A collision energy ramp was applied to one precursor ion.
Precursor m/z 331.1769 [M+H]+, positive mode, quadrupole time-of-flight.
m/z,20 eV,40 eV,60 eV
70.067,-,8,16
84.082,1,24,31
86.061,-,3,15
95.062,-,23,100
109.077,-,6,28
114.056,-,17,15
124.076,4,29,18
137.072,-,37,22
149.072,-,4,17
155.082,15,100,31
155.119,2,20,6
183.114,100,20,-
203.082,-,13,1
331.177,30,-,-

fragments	203.082 C11H11N2O2+, 155.119 C8H15N2O+, 149.072 C8H9N2O+, 137.072 C7H9N2O+, 124.076 C7H10NO+, 109.077 C6H9N2+, 95.062 C5H7N2+, 86.061 C4H8NO+
formula	C17H22N4O3
smiles	COc1ccc(-c2noc(CCC(=O)N(C)C3CCNC3)n2)cc1
